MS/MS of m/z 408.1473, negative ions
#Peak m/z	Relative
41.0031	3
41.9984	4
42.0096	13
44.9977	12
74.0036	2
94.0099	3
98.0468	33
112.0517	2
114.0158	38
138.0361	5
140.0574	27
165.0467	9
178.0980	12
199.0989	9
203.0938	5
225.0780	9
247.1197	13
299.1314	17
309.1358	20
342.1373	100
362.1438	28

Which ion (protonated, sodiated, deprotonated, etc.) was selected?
[M+HCOO]-
What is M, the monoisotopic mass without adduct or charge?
363.1507
Formulas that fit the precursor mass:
C12H20ClF2N9 (-2.0 ppm), C10H24F2N5O5P (+2.2 ppm), C17H24F3NO2S (+3.1 ppm), C17H19F2N5O2 (-4.4 ppm); 36 CHNOPSFCl formulas within 5 ppm
Composition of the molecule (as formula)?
C17H19F2N5O2
Fragment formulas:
362.1438 C17H18F2N5O2-, 342.1373 C17H17FN5O2-, 309.1358 C17H17N4O2-, 247.1197 C12H15N4O2-, 203.0938 C10H11N4O-, 178.0980 C9H12N3O-, 165.0467 C8H6FN2O-, 114.0158 C5H2F2N-
Losses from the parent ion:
CH2O2 (formic acid from the adduct) to 362.1438
Please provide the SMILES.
c1ncc(F)c(C(C)NC(=O)N2CCc3nn(CC)c(=O)cc3C2)c1F
Instrument:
Orbitrap ID-X, MSn scans merged into one pseudo-MS2
CE:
merged NCE 15/20/40/60
